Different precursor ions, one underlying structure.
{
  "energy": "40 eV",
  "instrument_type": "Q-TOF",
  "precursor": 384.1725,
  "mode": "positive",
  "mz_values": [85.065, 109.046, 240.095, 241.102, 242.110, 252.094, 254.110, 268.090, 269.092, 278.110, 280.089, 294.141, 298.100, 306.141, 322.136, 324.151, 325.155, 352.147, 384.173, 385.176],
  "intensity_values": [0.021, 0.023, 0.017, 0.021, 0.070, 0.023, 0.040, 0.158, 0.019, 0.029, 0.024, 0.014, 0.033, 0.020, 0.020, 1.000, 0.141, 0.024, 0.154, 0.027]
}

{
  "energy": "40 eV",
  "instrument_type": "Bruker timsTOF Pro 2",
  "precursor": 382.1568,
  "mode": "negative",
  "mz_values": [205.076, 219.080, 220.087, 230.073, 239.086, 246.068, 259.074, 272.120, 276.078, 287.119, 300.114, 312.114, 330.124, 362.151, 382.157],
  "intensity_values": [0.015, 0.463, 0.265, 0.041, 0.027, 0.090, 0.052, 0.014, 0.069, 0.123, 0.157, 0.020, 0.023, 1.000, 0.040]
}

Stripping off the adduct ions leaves 383.1652 from 384.1725 as [M+H]+; 383.1641 from 382.1568 as [M-H]-.
FORMULA	C21H22FN3O3
FRAGMENTS	from the [M-H]- precursor, 362.151 C21H20N3O3-, 300.114 C19H14N3O-, 276.078 C16H10N3O2-, 246.068 C15H8N3O-, 220.087 C14H10N3-
SMILES	COC(C(=O)Nc1ccc2[nH]c(Cc3ccccc3F)nc2c1)C1CCOC1
